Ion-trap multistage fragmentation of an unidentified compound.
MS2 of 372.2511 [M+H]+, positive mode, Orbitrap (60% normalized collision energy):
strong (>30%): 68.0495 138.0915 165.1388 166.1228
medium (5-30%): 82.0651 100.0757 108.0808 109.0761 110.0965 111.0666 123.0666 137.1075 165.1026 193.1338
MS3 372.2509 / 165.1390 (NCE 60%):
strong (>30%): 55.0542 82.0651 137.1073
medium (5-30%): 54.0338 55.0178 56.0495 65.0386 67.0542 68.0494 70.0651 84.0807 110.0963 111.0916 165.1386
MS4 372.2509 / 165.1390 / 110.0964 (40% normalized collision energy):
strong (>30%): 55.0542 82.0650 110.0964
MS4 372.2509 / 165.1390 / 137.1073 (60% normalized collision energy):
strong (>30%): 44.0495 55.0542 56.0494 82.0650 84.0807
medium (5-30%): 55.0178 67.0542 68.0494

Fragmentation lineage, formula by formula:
C19H30N7O+, minus C9H13N5O gives C10H17N2+, minus C3H5N gives C7H12N+
C19H30N7O+, minus C9H13N5O gives C10H17N2+, minus C2H4 gives C8H13N2+
Formula	C19H29N7O
Name	1'-{5-[(3,5-dimethyl-1H-pyrazol-1-yl)methyl]-4-methyl-4H-1,2,4-triazol-3-yl}-[1,4'-bipiperidin]-2-one
Smiles	Cc1cc(C)n(Cc2nnc(N3CCC(N4CCCCC4=O)CC3)n2C)n1
